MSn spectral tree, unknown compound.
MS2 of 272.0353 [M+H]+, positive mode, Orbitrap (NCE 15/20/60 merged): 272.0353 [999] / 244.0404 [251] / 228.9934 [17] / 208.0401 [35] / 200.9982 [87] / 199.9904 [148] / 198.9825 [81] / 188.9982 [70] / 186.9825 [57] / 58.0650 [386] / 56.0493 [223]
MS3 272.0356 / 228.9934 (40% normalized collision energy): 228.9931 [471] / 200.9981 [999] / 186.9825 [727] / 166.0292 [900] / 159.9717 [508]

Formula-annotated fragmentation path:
C11H12Cl2N3O+, minus C2H5N gives C9H7Cl2N2O+
Question: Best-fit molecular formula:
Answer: C11H11Cl2N3O
Question: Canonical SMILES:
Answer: O=C1Nc2cc(Cl)c(Cl)cc2N2CCNCC12
Question: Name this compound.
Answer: (Rac)-WAY-161503
